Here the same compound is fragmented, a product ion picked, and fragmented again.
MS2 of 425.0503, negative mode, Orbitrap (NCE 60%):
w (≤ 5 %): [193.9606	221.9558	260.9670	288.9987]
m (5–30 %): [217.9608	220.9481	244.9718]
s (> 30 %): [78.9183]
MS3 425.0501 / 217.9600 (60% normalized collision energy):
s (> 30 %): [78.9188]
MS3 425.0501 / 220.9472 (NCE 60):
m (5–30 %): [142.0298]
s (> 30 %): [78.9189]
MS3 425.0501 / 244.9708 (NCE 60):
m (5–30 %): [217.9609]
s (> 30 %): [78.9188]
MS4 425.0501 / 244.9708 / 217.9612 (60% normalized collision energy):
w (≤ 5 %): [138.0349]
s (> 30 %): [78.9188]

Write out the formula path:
C21H18BrN2O3-, minus C11H13NO3 gives C10H5BrN-
C21H18BrN2O3-, minus C12H14NO2 gives C9H4BrNO-
C21H18BrN2O3-, minus C10H12O3 gives C11H6BrN2-, minus CHN gives C10H5BrN-
Q: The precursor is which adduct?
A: [M-H]-
Q: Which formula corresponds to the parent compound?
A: C21H19BrN2O3
Q: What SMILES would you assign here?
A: O=C(c1c[nH]c2ccc(Br)cc12)C1CCCN1C(=O)OCc1ccccc1
